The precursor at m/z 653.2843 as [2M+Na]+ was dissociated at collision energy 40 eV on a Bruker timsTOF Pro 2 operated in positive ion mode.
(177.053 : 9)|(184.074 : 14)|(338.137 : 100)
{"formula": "C18H21NO4", "fragments": "338.137 C18H21NNaO4+; 184.074 C10H11NNaO+; 177.053 C8H10NaO3+", "rdbe": "9", "smiles": "CC(NC(=O)CC1(C(=O)O)CCCC1)c1cc2ccccc2o1"}
